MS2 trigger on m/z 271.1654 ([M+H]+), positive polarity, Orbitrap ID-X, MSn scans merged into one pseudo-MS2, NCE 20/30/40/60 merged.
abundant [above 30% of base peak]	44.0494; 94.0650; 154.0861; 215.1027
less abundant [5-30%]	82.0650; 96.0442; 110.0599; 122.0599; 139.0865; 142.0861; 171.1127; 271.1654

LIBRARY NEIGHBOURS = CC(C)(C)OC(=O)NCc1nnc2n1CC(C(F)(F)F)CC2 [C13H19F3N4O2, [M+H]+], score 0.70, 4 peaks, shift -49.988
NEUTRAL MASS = 270.1580
CANDIDATE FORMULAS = C13H22N2O4 (+0.6 ppm), C10H23FN2O5 (-3.6 ppm), C8H23ClN6O2 (+3.8 ppm), C7H23N6O3P (+4.4 ppm); 6 CHNOPSFCl formulas within 5 ppm
FORMULA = C13H22N2O4
FRAGMENTS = 215.1027 C9H15N2O4+, 171.1127 C8H15N2O2+, 154.0861 C8H12NO2+, 142.0861 C7H12NO2+, 122.0599 C7H8NO+, 94.0650 C6H8N+, 82.0650 C5H8N+, 44.0494 C2H6N+
GROUPS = ester; methoxy; secondary amine; carbamate; pyrrolidine
SMILES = COC(=O)C1CNCC12CN(C(=O)OC(C)(C)C)C2
